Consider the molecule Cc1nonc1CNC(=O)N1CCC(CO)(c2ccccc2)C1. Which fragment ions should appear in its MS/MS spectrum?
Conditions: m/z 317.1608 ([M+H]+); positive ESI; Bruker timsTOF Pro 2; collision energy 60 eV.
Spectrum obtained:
strong (>30%): 91.055 [C7H7+] 128.063 [C10H8+]
medium (5-30%): 115.055 [C9H7+] 127.055 [C10H7+] 129.070 [C10H9+]
weak (<5%): 103.055 [C8H7+] 116.063 [C9H8+] 130.066 [C9H8N+] 131.085 [C10H11+] 141.070 [C11H9+]
Ion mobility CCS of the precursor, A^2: 175.7
